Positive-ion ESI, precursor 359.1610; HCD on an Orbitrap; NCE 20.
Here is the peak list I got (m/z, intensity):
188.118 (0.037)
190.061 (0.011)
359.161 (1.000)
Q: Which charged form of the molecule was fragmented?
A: [M+H]+
Q: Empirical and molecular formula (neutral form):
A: C20H18N6O
Q: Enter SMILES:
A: Cc1ncn(-c2ccc(NC(=O)c3cc(-c4ccccn4)n[nH]3)cc2)c1C
